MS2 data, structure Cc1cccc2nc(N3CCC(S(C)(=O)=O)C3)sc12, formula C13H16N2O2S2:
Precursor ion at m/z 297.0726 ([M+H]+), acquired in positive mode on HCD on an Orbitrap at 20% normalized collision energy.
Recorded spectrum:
**S (over 30%)** 297.0729 [C13H17N2O2S2+]
**M (5 to 30%)** 217.0795 [C12H13N2S+], 177.0482 [C9H9N2S+]
**W (up to 5%)** 218.0874 [C12H14N2S+]
